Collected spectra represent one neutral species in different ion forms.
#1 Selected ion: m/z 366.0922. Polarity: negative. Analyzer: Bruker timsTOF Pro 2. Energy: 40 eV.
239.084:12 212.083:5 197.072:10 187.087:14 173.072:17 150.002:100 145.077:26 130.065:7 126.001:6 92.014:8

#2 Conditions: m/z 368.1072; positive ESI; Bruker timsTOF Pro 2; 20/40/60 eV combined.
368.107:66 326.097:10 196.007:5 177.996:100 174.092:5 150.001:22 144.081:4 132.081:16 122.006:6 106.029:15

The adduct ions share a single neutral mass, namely 367.0995 from 366.0922 as [M-H]-; 367.0999 from 368.1072 as [M+H]+.
formula: C19H17N3O3S
fragments: from the [M+H]+ precursor, 326.097 C17H16N3O2S+, 177.996 C8H4NO2S+, 150.001 C7H4NOS+, 132.081 C9H10N+, 122.006 C6H4NS+
smiles: CC(=O)Nc1cccc2c1CCN(C(=O)c1csc(-c3ccoc3)n1)C2
name: N-{2-[2-(furan-3-yl)-1,3-thiazole-4-carbonyl]-1,2,3,4-tetrahydroisoquinolin-5-yl}acetamide
